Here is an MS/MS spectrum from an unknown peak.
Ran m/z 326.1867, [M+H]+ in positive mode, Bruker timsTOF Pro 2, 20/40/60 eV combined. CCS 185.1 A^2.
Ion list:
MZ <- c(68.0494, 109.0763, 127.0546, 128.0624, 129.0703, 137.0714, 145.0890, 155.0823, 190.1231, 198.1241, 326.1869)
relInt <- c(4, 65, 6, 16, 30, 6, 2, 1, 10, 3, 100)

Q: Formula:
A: C19H23N3O2
Q: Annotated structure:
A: Cc1n[nH]c(C)c1CC(=O)N1CCOC2(CCc3ccccc32)C1
